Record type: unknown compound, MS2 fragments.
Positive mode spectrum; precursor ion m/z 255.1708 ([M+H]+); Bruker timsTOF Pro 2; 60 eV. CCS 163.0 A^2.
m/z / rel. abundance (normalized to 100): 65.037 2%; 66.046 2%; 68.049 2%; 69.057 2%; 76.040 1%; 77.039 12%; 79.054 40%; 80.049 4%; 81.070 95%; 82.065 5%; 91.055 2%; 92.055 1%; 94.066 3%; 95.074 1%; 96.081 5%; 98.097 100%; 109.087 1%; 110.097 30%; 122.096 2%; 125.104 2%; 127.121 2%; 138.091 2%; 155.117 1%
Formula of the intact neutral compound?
C13H22N2O3
What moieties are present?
amide, lactam, piperazine
Annotated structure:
CC(C)OCC(=O)N1CC(=O)NC2CCCCC21
Which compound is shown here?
4-[2-(propan-2-yloxy)acetyl]-decahydroquinoxalin-2-one
